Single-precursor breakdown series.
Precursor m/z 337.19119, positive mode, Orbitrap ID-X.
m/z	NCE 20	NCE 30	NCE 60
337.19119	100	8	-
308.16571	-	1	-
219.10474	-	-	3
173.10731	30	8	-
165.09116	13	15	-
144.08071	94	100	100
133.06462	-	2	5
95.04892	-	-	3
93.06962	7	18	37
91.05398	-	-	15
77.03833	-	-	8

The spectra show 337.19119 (C21H25N2O2+) as the strongest signal at low energy, with 144.08071 (C10H10N+) taking its place at high energy.
{"adduct": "[M+H]+", "fragments": "165.09116 C10H13O2+, 144.08071 C10H10N+, 93.06962 C7H9+, 91.05398 C7H7+", "formula": "C21H24N2O2", "np_class": "Alkaloids; Tryptophan alkaloids; Iboga type", "name": "Catharanthine", "smiles": "CCC1=CC2CN3CCc4c([nH]c5ccccc45)C(C(=O)OC)(C2)C13", "main_family": "Apocynaceae"}
